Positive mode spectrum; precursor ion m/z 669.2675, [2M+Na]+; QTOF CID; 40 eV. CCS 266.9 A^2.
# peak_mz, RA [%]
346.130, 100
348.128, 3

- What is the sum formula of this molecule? C16H22ClN3O2
